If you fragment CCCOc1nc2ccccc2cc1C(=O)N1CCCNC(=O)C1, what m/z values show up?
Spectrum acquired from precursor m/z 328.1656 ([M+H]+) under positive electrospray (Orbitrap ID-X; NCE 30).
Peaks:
BEGIN PEAKS
190.0499;100
215.0817;68
286.1192;52
229.0975;17
116.0705;16
214.0866;14
44.0494;10
258.1240;9
172.0396;7
70.0650;5
174.0552;2
88.0392;2
173.0711;2
END PEAKS
